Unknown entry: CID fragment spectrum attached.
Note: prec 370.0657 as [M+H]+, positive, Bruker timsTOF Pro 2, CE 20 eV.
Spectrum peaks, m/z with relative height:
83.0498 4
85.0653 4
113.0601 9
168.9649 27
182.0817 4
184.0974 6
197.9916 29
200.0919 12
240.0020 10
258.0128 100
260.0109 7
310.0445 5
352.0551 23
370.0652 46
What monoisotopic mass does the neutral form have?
369.0576
What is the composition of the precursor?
C16H21BrNO4+
For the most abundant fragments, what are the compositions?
352.0551 C16H19BrNO3+, 258.0128 C10H13BrNO2+, 200.0919 C9H14NO4+, 197.9916 C8H9BrN+, 168.9649 C7H6Br+
Fragment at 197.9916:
C8H9BrN+
Losses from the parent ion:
H2O (water) to 352.0551
Molecular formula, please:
C16H20BrNO4
Degrees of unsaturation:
7
What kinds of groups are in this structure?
carboxylic acid, amide, benzene ring, aryl bromide
Propose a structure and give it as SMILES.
CC1CC(C(=O)N(CCC(=O)O)Cc2cccc(Br)c2)CO1
Exam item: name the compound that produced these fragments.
3-{N-[(3-bromophenyl)methyl]-1-(5-methyloxolan-3-yl)formamido}propanoic acid
